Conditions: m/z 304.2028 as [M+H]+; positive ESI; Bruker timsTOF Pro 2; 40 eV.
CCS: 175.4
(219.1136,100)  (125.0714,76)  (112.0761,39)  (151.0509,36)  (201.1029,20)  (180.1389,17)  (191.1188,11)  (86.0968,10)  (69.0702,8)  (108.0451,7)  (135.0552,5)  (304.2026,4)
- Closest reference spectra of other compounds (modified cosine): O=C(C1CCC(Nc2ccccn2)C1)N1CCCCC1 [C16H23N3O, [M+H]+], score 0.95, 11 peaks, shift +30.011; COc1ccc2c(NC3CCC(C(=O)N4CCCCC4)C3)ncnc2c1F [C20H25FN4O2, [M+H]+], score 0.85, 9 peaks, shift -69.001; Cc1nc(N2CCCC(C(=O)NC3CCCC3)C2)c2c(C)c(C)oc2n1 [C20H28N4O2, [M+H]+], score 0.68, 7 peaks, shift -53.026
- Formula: C17H25N3O2
- Rings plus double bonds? 7
- Structure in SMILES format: O=C(C1CCC(Nc2cc(CO)ccn2)C1)N1CCCCC1
